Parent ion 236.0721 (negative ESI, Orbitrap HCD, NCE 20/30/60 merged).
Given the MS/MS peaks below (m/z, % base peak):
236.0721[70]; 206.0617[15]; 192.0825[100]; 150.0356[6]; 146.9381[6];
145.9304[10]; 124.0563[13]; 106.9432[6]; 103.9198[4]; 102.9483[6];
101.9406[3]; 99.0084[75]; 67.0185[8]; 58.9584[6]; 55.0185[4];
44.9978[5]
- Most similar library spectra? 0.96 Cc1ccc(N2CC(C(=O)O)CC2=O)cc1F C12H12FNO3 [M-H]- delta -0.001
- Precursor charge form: [M-H]-
- Write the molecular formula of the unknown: C12H12FNO3
- Losses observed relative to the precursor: CH2O (formaldehyde) to 206.0617, CO2 (carbon dioxide) to 192.0825
- Putative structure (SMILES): Cc1cc(N2CC(C(=O)O)CC2=O)ccc1F
